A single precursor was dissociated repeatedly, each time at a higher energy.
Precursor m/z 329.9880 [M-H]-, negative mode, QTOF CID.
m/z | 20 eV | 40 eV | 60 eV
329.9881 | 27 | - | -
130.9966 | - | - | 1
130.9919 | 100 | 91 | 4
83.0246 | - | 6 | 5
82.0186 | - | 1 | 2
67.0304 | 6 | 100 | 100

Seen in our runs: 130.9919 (C3H3N2O2S-) tops the low-energy scan, 67.0304 (C3H3N2-) tops the high-energy scan.
formula	C12H11Cl2N3O2S
smiles	n1c[nH]cc1S(=O)(=O)N1CCc2cc(Cl)cc(Cl)c2C1
